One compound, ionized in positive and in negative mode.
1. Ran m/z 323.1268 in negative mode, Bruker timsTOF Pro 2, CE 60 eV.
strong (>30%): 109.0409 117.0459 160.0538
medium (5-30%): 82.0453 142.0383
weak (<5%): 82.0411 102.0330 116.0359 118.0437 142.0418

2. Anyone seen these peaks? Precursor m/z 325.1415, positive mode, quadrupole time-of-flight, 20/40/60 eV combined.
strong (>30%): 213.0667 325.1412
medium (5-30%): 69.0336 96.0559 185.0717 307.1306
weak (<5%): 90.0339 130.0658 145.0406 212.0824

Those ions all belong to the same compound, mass 324.1341 from 323.1268 as [M-H]-; 324.1342 from 325.1415 as [M+H]+.
Formula: C16H16N6O2
Fragments: from the [M-H]- precursor, 142.0418 C8H4N3-; 117.0459 C7H5N2-; 109.0409 C5H5N2O-; 102.0330 C7H4N-; 82.0411 C3H4N3-
Smiles: Cc1nc(CNC(=O)c2cccc(-c3noc(C4CC4)n3)c2)n[nH]1
